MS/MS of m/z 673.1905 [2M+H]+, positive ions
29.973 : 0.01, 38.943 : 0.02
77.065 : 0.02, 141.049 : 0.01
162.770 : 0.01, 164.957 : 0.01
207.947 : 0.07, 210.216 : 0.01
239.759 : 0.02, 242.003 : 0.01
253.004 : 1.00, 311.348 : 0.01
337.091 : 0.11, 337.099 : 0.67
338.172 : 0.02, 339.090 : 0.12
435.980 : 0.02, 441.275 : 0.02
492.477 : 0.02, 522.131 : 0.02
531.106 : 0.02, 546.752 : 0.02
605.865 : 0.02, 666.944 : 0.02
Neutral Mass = 336.0911
Formula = C13H21ClN2O4S
Fragments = 207.947 C5H3ClNO4S+
Smiles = CCC(CC)CN(CC)C(=O)c1cc(S(N)(=O)=O)c(Cl)o1
Instrument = Bruker timsTOF Pro 2
Collision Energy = 60 eV
Ccs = 242.4
